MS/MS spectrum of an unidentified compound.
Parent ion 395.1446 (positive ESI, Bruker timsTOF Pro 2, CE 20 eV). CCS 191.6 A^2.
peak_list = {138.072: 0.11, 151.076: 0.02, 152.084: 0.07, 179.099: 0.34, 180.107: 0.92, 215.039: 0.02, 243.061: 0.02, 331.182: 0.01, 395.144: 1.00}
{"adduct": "[M+H]+", "neutral_mass": "394.1363", "precursor_ion": "C19H24FN2O4S+", "formula": "C19H23FN2O4S", "rdbe": "9", "groups": "methoxy, aniline nitrogen, sulfonamide, benzene ring, piperazine, aryl fluoride", "smiles": "COc1cc(S(=O)(=O)N2CCN(c3ccc(F)cc3)CC2)c(OC)cc1C"}
